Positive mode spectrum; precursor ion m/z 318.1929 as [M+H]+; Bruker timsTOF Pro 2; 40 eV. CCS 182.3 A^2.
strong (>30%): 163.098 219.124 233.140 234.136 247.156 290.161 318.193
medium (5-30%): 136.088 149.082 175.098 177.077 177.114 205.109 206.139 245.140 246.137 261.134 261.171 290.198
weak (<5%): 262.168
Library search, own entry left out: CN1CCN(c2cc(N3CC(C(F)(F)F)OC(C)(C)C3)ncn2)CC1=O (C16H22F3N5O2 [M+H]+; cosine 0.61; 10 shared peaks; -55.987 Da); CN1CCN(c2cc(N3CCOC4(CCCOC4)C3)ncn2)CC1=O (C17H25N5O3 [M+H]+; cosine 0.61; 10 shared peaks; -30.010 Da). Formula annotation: C16H23N5O2. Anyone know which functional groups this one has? lactam, piperazine, morpholine, pyrimidine. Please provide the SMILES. CN1CCN(c2cc(N3CCOC4(CCC4)C3)ncn2)CC1=O.
